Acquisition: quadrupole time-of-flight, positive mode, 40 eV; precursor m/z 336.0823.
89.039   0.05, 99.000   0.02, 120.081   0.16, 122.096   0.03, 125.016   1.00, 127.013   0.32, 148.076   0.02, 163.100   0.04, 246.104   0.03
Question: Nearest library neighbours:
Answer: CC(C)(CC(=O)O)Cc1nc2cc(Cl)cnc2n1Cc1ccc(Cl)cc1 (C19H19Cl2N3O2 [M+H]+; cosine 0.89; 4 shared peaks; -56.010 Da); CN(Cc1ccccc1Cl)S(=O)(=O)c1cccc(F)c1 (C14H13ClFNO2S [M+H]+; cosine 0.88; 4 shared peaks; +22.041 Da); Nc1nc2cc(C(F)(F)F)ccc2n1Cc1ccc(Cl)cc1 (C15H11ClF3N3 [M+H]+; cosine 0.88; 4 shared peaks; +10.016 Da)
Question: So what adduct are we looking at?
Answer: [M+H]+
Question: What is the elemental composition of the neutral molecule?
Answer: C17H18ClNO2S
Question: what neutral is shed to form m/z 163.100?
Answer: C7H6ClOS
Question: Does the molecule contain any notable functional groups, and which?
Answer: amide, benzene ring, aryl chloride
Question: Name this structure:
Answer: 2-[(3-chlorophenyl)methanesulfinyl]-N-(2,6-dimethylphenyl)acetamide
Question: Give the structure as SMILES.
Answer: Cc1cccc(C)c1NC(=O)CS(=O)Cc1cccc(Cl)c1
